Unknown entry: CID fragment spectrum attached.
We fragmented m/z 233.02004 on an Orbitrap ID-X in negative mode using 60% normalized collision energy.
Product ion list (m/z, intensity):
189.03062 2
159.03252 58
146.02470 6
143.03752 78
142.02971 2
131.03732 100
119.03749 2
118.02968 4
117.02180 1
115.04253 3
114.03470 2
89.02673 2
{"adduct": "[M-H]-", "formula": "C10H6N2O5", "smiles": "O=C(O)c1c[nH]c2c([N+](=O)[O-])cccc2c1=O"}
